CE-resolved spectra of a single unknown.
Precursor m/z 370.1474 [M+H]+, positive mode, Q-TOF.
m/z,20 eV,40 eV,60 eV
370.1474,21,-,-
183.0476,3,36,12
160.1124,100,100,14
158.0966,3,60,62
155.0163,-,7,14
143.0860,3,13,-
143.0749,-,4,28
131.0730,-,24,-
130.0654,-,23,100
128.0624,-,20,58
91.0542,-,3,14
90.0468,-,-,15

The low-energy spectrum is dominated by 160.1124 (C11H14N+), the high-energy spectrum by 130.0654 (C9H8N+).
{"fragments": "183.0476 C9H11O2S+; 160.1124 C11H14N+; 158.0966 C11H12N+; 155.0163 C7H7O2S+; 143.0860 C11H11+; 131.0730 C9H9N+; 130.0654 C9H8N+; 128.0624 C10H8+", "formula": "C21H23NO3S", "smiles": "CCS(=O)(=O)c1cccc(CC(=O)N2Cc3ccccc3C3(CC3)C2)c1"}
